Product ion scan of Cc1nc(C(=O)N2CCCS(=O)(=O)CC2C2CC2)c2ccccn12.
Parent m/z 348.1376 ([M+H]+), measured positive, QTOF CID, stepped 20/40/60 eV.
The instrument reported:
**HIGH** 159.0559 [C9H7N2O+]
**MID** 105.0459 131.0611 [C8H7N2+] 348.1386 [C17H22N3O3S+]
**LOW** 90.0346 [C6H4N+] 104.0504 [C7H6N+] 119.0375
